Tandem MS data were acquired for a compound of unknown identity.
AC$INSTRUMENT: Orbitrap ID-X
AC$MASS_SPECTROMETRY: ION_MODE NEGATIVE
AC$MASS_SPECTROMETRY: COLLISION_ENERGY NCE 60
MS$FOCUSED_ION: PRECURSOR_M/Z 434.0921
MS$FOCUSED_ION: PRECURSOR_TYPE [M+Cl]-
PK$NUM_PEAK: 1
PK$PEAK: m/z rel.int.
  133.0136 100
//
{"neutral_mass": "399.1228", "precursor_ion": "C18H20ClF3N3O2S-", "formula": "C18H20F3N3O2S", "rdbe": "9", "groups": "tertiary amine, aniline nitrogen, sulfonamide, benzene ring, piperidine, trifluoromethyl", "smiles": "Cc1ccc2c(c1)C1CN(C)CCC1N2S(=O)(=O)c1c[nH]c(C(F)(F)F)c1"}
